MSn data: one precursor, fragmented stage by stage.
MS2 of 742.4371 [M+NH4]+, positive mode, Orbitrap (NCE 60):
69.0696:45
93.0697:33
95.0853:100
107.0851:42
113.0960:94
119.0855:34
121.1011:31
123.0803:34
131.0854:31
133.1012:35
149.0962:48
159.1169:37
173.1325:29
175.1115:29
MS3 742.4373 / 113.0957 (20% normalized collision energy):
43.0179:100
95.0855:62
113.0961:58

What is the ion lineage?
C38H64NO13+, minus C31H51NO12 gives C7H13O+
What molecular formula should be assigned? C38H60O13
Chemical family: Steroidal glycosides
Suggested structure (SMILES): CC(=O)OC(C)(C)CCC(=O)C(C)(O)C1C(O)CC2(C)C3CC=C4C(CC(O)C(OC5OC(CO)C(O)C(O)C5O)C4(C)C)C3(C)C(=O)CC12C
